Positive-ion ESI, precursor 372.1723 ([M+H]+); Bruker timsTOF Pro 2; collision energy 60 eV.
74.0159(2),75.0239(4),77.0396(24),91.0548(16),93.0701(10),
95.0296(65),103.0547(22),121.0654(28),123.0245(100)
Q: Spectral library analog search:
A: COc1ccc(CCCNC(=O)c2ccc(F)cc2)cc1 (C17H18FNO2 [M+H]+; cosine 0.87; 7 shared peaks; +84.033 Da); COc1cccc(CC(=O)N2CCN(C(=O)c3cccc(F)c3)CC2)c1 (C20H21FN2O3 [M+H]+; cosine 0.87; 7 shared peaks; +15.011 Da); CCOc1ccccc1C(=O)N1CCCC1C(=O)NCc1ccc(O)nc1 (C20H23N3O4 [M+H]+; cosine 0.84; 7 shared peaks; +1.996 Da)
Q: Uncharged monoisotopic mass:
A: 371.1645
Q: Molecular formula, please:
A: C20H22FN3O3
Q: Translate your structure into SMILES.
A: CC(NC(=O)N1CCN(C(=O)c2cccc(F)c2)CC1)c1cccc(O)c1
